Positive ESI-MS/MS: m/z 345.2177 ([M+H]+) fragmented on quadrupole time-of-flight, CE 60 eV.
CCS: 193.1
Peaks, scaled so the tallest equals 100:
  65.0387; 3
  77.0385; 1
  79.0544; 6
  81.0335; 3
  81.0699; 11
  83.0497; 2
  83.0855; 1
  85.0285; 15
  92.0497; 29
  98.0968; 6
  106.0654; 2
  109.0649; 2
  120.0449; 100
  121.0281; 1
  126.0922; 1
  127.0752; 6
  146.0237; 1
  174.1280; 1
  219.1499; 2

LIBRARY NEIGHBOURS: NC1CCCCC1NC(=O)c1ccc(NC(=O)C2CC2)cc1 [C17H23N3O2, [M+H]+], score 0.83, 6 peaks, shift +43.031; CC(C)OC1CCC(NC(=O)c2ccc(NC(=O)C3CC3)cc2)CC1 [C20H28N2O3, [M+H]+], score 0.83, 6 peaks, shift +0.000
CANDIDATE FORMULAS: C11H30FN6O3P (+0.9 ppm), C20H28N2O3 (+1.3 ppm), C17H32N2O3S (-8.5 ppm), C16H24N8O (+9.1 ppm), C17H29F5O (-10.0 ppm); 27 CHNOPSFCl formulas within 10 ppm
FORMULA: C20H28N2O3
SMILES: O=C(CCC1CCCO1)Nc1ccc(C(=O)N2CCCCCC2)cc1
